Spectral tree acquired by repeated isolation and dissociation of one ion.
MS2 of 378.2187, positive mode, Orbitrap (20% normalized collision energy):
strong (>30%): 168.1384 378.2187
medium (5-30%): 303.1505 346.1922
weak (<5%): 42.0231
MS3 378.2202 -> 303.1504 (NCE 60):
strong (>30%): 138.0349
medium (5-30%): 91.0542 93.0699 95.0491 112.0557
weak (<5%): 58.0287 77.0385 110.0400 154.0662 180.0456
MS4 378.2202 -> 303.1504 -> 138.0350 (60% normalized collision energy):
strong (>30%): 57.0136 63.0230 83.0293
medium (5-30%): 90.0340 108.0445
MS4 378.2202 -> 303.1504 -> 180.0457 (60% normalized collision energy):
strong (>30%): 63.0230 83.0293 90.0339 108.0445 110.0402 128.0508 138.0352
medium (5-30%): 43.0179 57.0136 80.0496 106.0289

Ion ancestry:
C20H29FN3O3+ -(C3H9NO)-> C17H20FN2O2+ -(C10H15NO)-> C7H5FNO+
C20H29FN3O3+ -(C3H9NO)-> C17H20FN2O2+ -(C8H13N)-> C9H7FNO2+
1. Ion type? [M+H]+
2. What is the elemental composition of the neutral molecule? C20H28FN3O3
3. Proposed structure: O(C)CCN1C2CCC1CC(N(C)C(=O)c1ccc(NC(C)=O)c(F)c1)C2
